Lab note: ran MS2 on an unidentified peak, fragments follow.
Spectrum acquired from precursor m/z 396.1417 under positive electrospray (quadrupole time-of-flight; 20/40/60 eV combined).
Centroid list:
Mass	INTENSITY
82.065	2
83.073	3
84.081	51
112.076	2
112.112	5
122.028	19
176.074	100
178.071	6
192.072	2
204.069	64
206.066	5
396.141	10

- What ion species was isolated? [M+H]+
- Neutral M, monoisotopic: 395.1337
- Neutral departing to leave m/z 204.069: C10H12N2S
- Hallmark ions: 84.081 = tetrahydropyridinium (piperidine type)
- Based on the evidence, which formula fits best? C18H25N3O3S2
- Unsaturation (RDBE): 8
- What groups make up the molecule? amide; nitrile; sulfonamide; piperidine; thiophene
- What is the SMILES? CCS(=O)(=O)N1CCCC(C(=O)Nc2sc3c(c2C#N)CCCCC3)C1
